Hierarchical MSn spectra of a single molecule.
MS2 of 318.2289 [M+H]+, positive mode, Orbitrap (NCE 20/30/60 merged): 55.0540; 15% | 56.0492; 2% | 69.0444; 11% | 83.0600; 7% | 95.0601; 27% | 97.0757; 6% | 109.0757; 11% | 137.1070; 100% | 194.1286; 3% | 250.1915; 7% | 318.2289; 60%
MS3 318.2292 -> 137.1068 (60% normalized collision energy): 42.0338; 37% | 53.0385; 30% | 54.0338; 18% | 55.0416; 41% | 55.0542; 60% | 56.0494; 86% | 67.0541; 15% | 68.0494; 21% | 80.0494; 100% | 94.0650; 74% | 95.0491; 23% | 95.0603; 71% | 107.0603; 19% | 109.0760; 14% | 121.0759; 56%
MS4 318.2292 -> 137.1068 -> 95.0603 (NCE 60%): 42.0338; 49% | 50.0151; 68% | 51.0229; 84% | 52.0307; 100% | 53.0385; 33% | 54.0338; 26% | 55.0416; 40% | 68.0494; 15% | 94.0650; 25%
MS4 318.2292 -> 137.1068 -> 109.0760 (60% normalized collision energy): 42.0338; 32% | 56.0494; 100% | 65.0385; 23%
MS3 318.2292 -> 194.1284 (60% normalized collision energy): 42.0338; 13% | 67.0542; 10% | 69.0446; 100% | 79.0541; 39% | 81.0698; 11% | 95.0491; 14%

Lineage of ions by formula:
C17H28N5O+ -(C9H15N3O)-> C8H13N2+ -(C3H6)-> C5H7N2+
C17H28N5O+ -(C9H15N3O)-> C8H13N2+ -(C2H4)-> C6H9N2+
C17H28N5O+ -(C7H12N2)-> C10H16N3O+
Formula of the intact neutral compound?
C17H27N5O
Structure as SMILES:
CC(C)c1cnn(C)c1CNC1CC(Cn2ccnc2)CC1O
